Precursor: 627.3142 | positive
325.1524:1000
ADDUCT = [2M+Na]+
NEUTRAL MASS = 302.1630
FORMULA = C17H22N2O3
INSTRUMENT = Bruker timsTOF Pro 2
COLLISION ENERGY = 20/40/60 eV combined
CCS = 237.6
